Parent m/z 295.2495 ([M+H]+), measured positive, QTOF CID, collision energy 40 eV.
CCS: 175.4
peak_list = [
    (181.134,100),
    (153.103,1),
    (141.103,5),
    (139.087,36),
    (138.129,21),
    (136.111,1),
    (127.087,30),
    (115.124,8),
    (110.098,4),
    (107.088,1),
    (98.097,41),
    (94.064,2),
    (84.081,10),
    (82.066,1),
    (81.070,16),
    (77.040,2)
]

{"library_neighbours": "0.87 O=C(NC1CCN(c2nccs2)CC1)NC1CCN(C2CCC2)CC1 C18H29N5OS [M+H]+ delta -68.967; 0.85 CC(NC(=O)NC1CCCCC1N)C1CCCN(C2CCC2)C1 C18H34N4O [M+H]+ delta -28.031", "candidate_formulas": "C16H30N4O (+0.9 ppm), C13H31FN4O2 (-3.0 ppm), C9H27FN10 (+6.1 ppm)", "formula": "C16H30N4O", "smiles": "NC1CCCCC1NC(=O)NC1CCN(CC2CC2)CC1"}
